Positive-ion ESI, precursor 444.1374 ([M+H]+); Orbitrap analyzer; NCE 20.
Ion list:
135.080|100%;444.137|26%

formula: C25H21N3O3S
fragments: 135.080 C9H11O+
smiles: Cn1c2ccccc2c(=O)c2c(=O)n(CCc3ccc(OC)cc3)c(-c3cccs3)nc21
